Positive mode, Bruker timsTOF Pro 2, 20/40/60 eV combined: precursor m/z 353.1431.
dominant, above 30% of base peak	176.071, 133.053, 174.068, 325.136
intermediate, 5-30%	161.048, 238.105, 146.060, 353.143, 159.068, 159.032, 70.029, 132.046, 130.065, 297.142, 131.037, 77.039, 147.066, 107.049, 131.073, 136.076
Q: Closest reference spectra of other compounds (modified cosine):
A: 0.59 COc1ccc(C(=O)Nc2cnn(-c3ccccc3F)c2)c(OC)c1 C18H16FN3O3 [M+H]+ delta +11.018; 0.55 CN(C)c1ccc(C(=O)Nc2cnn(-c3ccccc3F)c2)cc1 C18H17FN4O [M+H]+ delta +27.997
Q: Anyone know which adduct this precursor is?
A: [M+H]+
Q: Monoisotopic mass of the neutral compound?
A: 352.1347
Q: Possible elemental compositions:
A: C15H25FO6S (+0.7 ppm), C17H22FN2O3P (+1.7 ppm), C16H18F2N4O3 (+3.2 ppm), C11H24F4N4S2 (-5.8 ppm), C16H24N4OS2 (-9.5 ppm); 76 CHNOPSFCl formulas within 10 ppm
Q: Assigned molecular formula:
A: C16H18F2N4O3
Q: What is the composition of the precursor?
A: C16H19F2N4O3+
Q: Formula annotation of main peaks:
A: 147.066 C7H7N4+, 132.046 C5H7FNO2+, 107.049 C7H7O+, 77.039 C6H5+, 70.029 C3H4NO+
Q: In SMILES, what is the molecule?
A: COc1cccc(-n2cc(C(=O)N3CCOCC3CC(F)F)nn2)c1
Q: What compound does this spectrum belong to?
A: 3-(2,2-difluoroethyl)-4-[1-(3-methoxyphenyl)-1H-1,2,3-triazole-4-carbonyl]morpholine
